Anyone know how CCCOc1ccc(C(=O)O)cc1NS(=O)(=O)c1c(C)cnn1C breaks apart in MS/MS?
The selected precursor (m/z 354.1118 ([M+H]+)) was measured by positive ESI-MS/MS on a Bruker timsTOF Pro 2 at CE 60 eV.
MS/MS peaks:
<mass_to_charge>78.035 79.019 79.041 81.034 96.045 97.077 106.029 107.014 107.037 108.045 124.040 135.032 136.040 152.035 153.043 164.035</mass_to_charge>
<intensity>11 12 6 11 68 19 8 23 47 23 100 6 94 13 98 8</intensity>
CCS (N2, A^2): 179.3
